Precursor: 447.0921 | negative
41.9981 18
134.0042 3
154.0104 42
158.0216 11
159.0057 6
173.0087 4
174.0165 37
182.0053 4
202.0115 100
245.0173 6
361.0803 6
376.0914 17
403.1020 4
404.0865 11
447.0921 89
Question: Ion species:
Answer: [M-H]-
Question: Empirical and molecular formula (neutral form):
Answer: C20H15F3N4O5
Question: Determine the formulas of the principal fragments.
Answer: 404.0865 C19H13F3N3O4-; 403.1020 C19H14F3N4O3-; 376.0914 C18H13F3N3O3-; 361.0803 C18H12F3N2O3-; 182.0053 C8H2F2NO2-; 41.9981 CNO-
Question: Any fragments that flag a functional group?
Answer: 41.9981 = cyanate
Question: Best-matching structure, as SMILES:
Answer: CC1(c2ccc(CNC(=O)c3cc4c(C(F)(F)F)cc(=O)[nH]c4o3)cc2)NC(=O)NC1=O
Question: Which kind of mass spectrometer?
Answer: Orbitrap ID-X
Question: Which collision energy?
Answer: stepped or merged NCE 20/45/60
